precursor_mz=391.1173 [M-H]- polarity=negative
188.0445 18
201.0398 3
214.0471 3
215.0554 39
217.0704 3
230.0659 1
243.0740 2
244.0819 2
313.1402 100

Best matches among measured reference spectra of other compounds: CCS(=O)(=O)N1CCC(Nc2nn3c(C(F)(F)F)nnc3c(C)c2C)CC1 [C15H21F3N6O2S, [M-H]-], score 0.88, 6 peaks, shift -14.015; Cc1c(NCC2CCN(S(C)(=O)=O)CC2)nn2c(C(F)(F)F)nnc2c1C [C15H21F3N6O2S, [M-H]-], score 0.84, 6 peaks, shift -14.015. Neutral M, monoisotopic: 392.1242. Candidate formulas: C14H19F3N6O2S (+0.9 ppm), C12H22ClN8O3P (+1.2 ppm), C11H17F5N6O4 (+3.7 ppm), C19H17ClN8 (-4.8 ppm); 160 CHNOPSFCl formulas within 10 ppm. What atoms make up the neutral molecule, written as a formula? C14H19F3N6O2S. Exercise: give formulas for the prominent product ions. 313.1402 C13H16F3N6-; 215.0554 C8H6F3N4-. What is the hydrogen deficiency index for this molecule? 7. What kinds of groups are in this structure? sulfonamide; pyrrolidine; trifluoromethyl. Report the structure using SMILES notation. FC(F)(F)c1nnc2c(C)c(C)c(NCC3CCCN3S(C)(=O)=O)nn12. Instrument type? Bruker timsTOF Pro 2. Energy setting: 40 eV. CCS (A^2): 183.2.
